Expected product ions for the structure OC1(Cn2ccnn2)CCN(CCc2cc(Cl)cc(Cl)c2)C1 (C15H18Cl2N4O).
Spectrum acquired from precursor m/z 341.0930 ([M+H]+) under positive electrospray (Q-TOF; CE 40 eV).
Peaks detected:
ProductMz:
82.065; 84.082; 94.067; 95.074; 96.080; 101.040; 102.046; 106.064; 137.017; 151.033; 166.041; 172.993; 202.020; 212.003; 225.025; 254.051; 256.066
RA:
0.02; 0.04; 0.02; 0.04; 0.11; 0.06; 0.04; 0.02; 0.50; 0.03; 0.03; 1.00; 0.13; 0.02; 0.02; 0.28; 0.03
ion:
C5H8N+; C5H10N+; C6H8N+; C6H9N+; C6H10N+; C8H5+; C8H6+; -; C8H6Cl+; C9H8Cl+; C9H9ClN+; C8H7Cl2+; C9H10Cl2N+; C10H8Cl2N+; C12H11Cl2+; C13H14Cl2N+; C13H16Cl2N+
